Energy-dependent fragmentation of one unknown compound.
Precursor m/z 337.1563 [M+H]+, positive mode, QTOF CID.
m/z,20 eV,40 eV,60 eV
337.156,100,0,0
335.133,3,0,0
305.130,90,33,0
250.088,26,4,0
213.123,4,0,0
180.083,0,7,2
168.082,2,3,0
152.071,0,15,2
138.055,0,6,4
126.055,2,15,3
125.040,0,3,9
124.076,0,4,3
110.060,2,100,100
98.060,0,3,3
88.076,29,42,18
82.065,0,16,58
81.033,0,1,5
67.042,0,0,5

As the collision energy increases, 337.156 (C17H22FN2O4+) gives way to 110.060 (C6H8NO+) as the dominant ion.
fragments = 305.130 C16H18FN2O3+, 250.088 C13H13FNO3+, 152.071 C8H10NO2+, 126.055 C6H8NO2+, 110.060 C6H8NO+, 88.076 C4H10NO+, 82.065 C5H8N+
formula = C17H21FN2O4
smiles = COCCN1CC(C(=O)N2CCOc3c(F)cccc3C2)CC1=O
